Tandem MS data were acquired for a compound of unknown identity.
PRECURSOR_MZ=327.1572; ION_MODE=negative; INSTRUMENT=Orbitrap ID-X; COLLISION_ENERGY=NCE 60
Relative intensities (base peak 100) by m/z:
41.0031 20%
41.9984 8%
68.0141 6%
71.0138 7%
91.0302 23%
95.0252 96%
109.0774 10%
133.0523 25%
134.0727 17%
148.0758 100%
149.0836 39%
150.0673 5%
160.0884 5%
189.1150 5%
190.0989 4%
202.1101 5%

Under [M-H]-, neutral M equals 327.1572 + 1.0073 = 328.1645 Da.
5 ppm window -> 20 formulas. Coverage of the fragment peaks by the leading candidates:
C16H20N6O2 -0.9 ppm, 100%
C11H21ClN10 +1.7 ppm, 89%
C8H22ClFN10O -1.8 ppm, 44%
C15H24N2O6 +3.2 ppm, 45%
C13H21FN6O3 -4.4 ppm, 100%
Fragment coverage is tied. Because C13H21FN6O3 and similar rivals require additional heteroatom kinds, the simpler C16H20N6O2 is chosen (-0.9 ppm; RDBE 10).
Diagnostic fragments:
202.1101 C10H12N5-, loss of C6H7NO2
189.1150 C10H13N4-, loss of C6H6N2O2
160.0884 C9H10N3-, loss of C7H9N3O2
134.0727 C7H8N3-, loss of C9H11N3O2
109.0774 C6H9N2-, loss of C10H10N4O2
95.0252 C4H3N2O-, loss of C12H16N4O
68.0141 C3H2NO-, loss of C13H17N5O
41.9984 CNO-, loss of C15H19N5O; cyanate
41.0031 C2HO-, loss of C14H18N6O
Putative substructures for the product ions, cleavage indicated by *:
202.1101 *Nc1cc(C(C)C)nn1-c1ncccn1
189.1150 *c1cc(C(C)C)nn1-c1ncccn1
109.0774 *c1cc(C(C)C)nn1*
95.0252 *NC(=O)C1CN(*)C1
The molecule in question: 1-acetyl-N-[3-(propan-2-yl)-1-(pyrimidin-2-yl)-1H-pyrazol-5-yl]azetidine-3-carboxamide (C16H20N6O2), SMILES c1ccnc(-n2nc(C(C)C)cc2NC(=O)C2CN(C(C)=O)C2)n1.
